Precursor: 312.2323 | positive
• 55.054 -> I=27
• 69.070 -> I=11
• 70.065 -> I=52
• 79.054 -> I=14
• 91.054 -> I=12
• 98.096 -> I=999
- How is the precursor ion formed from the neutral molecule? [M+H]+
- Which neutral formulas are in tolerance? C21H29NO (+0.4 ppm), C11H27F2N7O (+1.6 ppm), C16H29F4N (+4.5 ppm); 5 CHNOPSFCl formulas within 5 ppm
- Molecular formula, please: C21H29NO
- Composition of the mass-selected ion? C21H30NO+
- Top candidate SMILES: OC(CCN1CCCCC1)(c1ccccc1)C1CC2C=CC1C2
- Which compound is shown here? biperiden
- Which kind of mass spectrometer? Orbitrap ID-X
- Collision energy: 60% (normalized)
